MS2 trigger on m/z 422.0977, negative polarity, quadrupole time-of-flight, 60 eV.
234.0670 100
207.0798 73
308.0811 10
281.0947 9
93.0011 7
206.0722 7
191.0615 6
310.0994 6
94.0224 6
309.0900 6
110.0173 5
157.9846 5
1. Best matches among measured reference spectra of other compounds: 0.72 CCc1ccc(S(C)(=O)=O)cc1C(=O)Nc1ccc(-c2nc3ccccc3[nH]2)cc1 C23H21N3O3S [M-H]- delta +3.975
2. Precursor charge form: [M-H]-
3. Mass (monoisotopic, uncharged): 423.1053
4. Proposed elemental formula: C22H18FN3O3S
5. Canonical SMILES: CCS(=O)(=O)c1ccc(F)c(C(=O)Nc2ccc(-c3nc4ccccc4[nH]3)cc2)c1
